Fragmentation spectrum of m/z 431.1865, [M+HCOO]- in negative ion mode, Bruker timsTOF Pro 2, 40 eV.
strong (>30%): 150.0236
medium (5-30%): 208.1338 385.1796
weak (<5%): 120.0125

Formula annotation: C18H30N2O5S. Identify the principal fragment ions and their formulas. 385.1796 C18H29N2O5S-; 208.1338 C12H18NO2-; 150.0236 C4H8NO3S-. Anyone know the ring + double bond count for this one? 5. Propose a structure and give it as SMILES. O=C(CC12CC3CC(CC(O)(C3)C1)C2)NCCS(=O)(=O)N1CCOCC1. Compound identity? 2-(3-hydroxyadamantan-1-yl)-N-[2-(morpholine-4-sulfonyl)ethyl]acetamide.
